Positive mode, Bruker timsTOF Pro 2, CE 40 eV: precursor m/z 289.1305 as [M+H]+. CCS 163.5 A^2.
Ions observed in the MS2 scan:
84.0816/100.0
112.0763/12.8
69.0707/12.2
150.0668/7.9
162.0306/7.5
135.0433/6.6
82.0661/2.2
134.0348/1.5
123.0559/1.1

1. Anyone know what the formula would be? C14H16N4O3
2. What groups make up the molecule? lactam, methoxy, pyridine
3. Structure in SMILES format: COc1ncccc1-c1noc(C2(C)CCCNC2=O)n1
